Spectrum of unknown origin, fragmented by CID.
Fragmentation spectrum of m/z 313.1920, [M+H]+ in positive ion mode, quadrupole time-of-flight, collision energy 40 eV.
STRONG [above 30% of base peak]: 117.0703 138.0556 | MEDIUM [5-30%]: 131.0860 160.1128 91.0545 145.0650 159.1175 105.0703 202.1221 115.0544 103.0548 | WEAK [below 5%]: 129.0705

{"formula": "C19H24N2O2", "smiles": "CC(C)c1cc(C(=O)N2CCC(C)(c3ccccc3)CC2)no1", "name": "4-methyl-4-phenyl-1-[5-(propan-2-yl)-1,2-oxazole-3-carbonyl]piperidine"}
